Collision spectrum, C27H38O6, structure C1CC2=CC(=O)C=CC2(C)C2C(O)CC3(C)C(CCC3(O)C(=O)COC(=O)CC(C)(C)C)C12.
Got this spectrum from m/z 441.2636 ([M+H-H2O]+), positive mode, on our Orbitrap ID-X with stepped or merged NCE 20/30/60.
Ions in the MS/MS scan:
57.0696 1000 C4H9+; 71.0852 285 C5H11+; 99.0801 651 C6H11O+; 119.0852 78 C9H11+; 121.0645 136 C8H9O+; 135.0801 66 C9H11O+; 147.0802 356 C10H11O+; 157.0853 82 C8H13O3+; 171.0804 138 C12H11O+; 173.0962 110 C12H13O+; 223.1119 123 C16H15O+; 237.1277 95 C17H17O+; 239.1432 134 C17H19O+; 265.1583 76 C19H21O+; 279.1747 89 C20H23O+; 289.1589 122 C21H21O+; 307.1698 227 C21H23O2+; 325.1799 169 C21H25O3+; 441.2644 199 C27H37O5+
